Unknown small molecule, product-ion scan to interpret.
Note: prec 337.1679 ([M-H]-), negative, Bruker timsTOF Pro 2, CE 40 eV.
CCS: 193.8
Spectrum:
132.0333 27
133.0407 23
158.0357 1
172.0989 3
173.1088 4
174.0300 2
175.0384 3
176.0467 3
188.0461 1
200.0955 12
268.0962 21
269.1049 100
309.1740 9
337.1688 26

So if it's [M-H]-, the molecule itself is 337.1679 + 1.0073 = 338.1752 Da.
Considering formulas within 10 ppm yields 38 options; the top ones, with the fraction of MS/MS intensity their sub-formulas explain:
C12H22N10S +0.6 ppm, 94%
C19H22N4O2 +2.7 ppm, 100%
C18H27ClN2O2 -2.7 ppm, 95%
m/z 175.0384: C8H5N3O2- (C19H22N4O2); unassigned (C18H27ClN2O2).
Fragment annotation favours C19H22N4O2, with a +2.7 ppm error and RDBE of 11.
My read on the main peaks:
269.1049 C14H13N4O2-, loss of C5H8
268.0962 C14H12N4O2-, loss of C5H9
200.0955 C12H12N2O-, loss of C7H9N2O
133.0407 C7H5N2O-, loss of C12H16N2O
132.0333 C7H4N2O-, loss of C12H17N2O
Proposed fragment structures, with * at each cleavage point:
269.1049 *n1c(=O)[nH]c2cc(C(=O)NCc3cccn3C)ccc21
268.0962 *n1c(=O)[nH]c2cc(C(=O)NCc3cccn3C)ccc21
200.0955 *c1ccc2c(c1)[nH]c(=O)n2C1CCCC1
133.0407 *c1ccc2c(c1)[nH]c(=O)n2*
The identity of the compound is Cn1cccc1CNC(=O)c1ccc2c(c1)[nH]c(=O)n2C1CCCC1, formula C19H22N4O2.
